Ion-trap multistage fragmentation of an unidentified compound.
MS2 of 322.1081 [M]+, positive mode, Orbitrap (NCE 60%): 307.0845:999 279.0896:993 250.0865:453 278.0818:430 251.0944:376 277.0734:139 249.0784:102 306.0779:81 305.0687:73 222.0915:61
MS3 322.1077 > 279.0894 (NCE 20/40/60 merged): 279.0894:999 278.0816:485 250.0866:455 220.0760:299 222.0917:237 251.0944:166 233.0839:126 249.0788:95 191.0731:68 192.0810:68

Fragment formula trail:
C19H16NO4+ -(C2H3O)-> C17H13NO3+
Elemental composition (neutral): C19H16NO4+. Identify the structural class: Protoberberine alkaloids and derivatives. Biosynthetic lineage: Alkaloids / Tyrosine alkaloids. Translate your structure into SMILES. COc1cc2c(cc1O)CC[n+]1cc3c4c(ccc3cc1-2)OCO4. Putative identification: Groenlandicine. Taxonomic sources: Coptis trifolia, Coptis japonica.
